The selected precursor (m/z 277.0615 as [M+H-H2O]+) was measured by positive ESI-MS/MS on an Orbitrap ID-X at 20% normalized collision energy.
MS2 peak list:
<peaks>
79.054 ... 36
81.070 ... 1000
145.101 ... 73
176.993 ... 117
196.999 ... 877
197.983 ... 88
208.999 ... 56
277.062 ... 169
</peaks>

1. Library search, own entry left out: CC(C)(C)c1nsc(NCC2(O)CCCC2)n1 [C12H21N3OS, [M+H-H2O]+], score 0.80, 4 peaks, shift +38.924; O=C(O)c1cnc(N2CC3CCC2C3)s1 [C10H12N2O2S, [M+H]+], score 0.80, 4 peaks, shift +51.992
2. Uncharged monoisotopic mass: 294.0650
3. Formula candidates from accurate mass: C11H13F3N2O2S (-0.7 ppm), C17H6N6 (-2.1 ppm), C6H14ClF3N6S (+2.2 ppm), C13H17ClF2OS (-3.0 ppm); 26 CHNOPSFCl formulas within 5 ppm
4. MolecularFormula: C11H13F3N2O2S
5. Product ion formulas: 196.999 C5H4F3N2OS+, 176.993 C5H3F2N2OS+, 81.070 C6H9+
6. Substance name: N-[(1-hydroxycyclopentyl)methyl]-5-(trifluoromethyl)-1,3-thiazole-4-carboxamide
7. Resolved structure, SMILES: O=C(NCC1(O)CCCC1)c1ncsc1C(F)(F)F
